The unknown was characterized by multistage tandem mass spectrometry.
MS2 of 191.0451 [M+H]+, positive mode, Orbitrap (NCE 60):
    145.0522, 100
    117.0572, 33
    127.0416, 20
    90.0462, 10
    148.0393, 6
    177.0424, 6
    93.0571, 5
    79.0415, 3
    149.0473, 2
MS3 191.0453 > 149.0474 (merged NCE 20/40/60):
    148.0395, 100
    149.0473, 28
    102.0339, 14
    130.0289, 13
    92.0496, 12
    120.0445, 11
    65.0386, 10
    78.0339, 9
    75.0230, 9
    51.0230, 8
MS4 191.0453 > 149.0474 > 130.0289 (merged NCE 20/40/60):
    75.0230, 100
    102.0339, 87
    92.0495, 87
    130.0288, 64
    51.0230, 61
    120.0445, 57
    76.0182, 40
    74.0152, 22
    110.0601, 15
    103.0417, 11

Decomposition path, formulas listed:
C9H7N2O3+ -(CNO)-> C8H7NO2+ -(H3O)-> C8H4NO+
FORMULA	C9H6N2O3
CLASS	Quinolines and derivatives / Nitroquinolines and derivatives
SMILES	O=[N+]([O-])c1ccc(O)c2ncccc12
NAME	Nitroxoline
